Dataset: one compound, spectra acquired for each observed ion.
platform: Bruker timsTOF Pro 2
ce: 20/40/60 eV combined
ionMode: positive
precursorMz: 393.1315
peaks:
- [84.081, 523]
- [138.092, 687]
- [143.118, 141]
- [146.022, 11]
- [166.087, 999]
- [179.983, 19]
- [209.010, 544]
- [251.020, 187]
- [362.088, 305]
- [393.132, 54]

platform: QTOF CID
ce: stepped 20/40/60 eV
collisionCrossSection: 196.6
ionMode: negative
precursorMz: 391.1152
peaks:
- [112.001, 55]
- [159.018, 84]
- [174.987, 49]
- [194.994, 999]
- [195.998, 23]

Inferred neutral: 392.1242 from 393.1315 as [M+H]+, 392.1225 from 391.1152 as [M-H]-
1. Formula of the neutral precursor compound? C16H20ClF3N4O2
2. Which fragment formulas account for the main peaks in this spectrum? from the [M+H]+ precursor, 362.088 C15H16ClF3N3O2+, 251.020 C9H7ClF3N2O+, 166.087 C9H12NO2+, 143.118 C7H15N2O+, 84.081 C5H10N+
3. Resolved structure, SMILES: CNC(=O)C1CCCCN1C(=O)CCNc1ncc(C(F)(F)F)cc1Cl
4. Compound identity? 1-(3-{[3-chloro-5-(trifluoromethyl)pyridin-2-yl]amino}propanoyl)-N-methylpiperidine-2-carboxamide
